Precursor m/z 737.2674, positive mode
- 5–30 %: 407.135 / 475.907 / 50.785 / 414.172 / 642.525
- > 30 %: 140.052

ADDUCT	[2M+H]+
NEUTRAL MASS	368.1307
FORMULA	C19H20N4O2S
FRAGMENTS	140.052 C7H10NS+
RDBE	12
SMILES	COc1ccc(-c2nc(C#N)c(NCC(c3cccs3)N(C)C)o2)cc1
INSTRUMENT	Bruker timsTOF Pro 2
COLLISION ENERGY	60 eV
CCS	278.2
